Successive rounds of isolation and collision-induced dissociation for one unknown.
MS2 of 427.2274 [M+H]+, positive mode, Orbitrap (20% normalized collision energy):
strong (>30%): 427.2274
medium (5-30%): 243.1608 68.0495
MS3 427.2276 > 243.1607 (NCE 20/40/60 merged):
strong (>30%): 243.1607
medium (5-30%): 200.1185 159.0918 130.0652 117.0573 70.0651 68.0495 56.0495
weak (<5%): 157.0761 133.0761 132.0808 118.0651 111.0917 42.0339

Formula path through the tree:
C22H31N6OS+ -(C8H12N2OS)-> C14H19N4+
- Formula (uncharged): C22H30N6OS
- Chemical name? Teneligliptin
- Proposed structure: Cc1cc(N2CCN(C3CNC(C(=O)N4CCSC4)C3)CC2)n(-c2ccccc2)n1
